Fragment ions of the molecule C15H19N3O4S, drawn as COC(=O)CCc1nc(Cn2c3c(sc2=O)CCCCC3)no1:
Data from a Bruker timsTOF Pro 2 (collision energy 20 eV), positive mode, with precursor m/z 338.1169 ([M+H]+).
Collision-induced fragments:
**Strong (30-100%)** 115.0397, 154.0693, 164.1190, 182.0640, 224.0858, 246.1241, 278.1497, 338.1170
**Medium (5-30%)** 141.0664, 184.0600, 218.1288, 260.1390, 306.0902
**Weak (0-5%)** 156.0653, 226.0835, 228.1132
Ion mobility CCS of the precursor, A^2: 174.4
